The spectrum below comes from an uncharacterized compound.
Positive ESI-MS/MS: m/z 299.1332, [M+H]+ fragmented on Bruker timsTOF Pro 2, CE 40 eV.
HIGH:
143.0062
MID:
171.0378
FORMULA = C15H20ClFN2O
SMILES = CC(Cc1ccc(F)cc1Cl)NCC(=O)NCC1CC1
